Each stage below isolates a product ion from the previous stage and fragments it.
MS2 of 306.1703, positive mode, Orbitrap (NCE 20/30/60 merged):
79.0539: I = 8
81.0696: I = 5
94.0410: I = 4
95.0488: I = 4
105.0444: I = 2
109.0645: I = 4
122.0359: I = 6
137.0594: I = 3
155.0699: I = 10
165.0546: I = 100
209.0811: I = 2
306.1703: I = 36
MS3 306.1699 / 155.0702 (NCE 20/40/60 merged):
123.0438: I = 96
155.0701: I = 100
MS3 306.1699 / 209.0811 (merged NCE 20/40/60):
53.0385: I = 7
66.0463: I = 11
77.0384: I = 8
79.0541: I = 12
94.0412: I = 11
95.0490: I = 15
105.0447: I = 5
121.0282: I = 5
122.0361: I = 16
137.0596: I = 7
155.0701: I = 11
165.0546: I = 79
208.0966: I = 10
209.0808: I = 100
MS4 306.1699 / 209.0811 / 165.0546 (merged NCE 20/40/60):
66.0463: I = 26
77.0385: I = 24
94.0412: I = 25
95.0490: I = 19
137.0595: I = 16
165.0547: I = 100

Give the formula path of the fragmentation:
C17H24NO4+, minus C6H11N gives C11H13O4+, minus C2H4O gives C9H9O3+
adduct: [M+H]+
formula: C17H23NO4
smiles: COc1ccc(C(=O)N2CCOC3CCCCC32)cc1OC
